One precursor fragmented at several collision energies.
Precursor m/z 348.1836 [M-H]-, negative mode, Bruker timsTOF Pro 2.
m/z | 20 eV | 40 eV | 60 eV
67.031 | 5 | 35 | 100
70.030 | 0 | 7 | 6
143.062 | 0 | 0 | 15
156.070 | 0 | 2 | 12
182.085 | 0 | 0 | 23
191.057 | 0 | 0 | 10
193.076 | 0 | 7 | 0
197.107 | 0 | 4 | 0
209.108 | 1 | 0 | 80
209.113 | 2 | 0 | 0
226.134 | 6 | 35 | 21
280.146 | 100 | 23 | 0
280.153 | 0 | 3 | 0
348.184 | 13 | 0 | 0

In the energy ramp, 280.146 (C17H18N3O-) starts as the base peak and 67.031 (C3H3N2-) ends as it.
- Identify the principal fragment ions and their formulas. 280.146 C17H18N3O-; 226.134 C14H16N3-; 209.108 C14H13N2-; 182.085 C12H10N2-; 156.070 C10H8N2-; 143.062 C9H7N2-; 67.031 C3H3N2-
- Give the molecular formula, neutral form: C20H23N5O
- Which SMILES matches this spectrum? O=C(CCn1ccnc1)N1CCCCC1c1nc(-c2ccccc2)c[nH]1
- Library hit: 3-(1H-imidazol-1-yl)-1-[2-(4-phenyl-1H-imidazol-2-yl)piperidin-1-yl]propan-1-one
